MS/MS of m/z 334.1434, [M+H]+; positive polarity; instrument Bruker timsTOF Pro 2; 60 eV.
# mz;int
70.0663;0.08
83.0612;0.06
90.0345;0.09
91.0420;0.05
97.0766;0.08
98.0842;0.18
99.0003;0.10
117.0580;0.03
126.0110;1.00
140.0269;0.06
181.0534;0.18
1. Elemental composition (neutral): C16H20ClN5O
2. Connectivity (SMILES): CN1CCN(Cc2ccncc2Cl)CC1c1nc(C2CC2)no1
3. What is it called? 4-[(3-chloropyridin-4-yl)methyl]-2-(3-cyclopropyl-1,2,4-oxadiazol-5-yl)-1-methylpiperazine
